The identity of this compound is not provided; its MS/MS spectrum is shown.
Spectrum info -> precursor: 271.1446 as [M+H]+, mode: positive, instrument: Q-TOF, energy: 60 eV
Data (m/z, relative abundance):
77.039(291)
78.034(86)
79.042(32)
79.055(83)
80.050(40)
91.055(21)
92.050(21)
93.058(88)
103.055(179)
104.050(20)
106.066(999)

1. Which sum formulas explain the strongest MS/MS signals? 106.066 C7H8N+, 103.055 C8H7+, 93.058 C6H7N+, 78.034 C5H4N+, 77.039 C6H5+
2. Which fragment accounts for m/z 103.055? C8H7+
3. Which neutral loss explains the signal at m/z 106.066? C9H11NO2
4. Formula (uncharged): C16H18N2O2
5. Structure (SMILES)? N(C(=O)CCc1ccncc1)C(CO)c1ccccc1
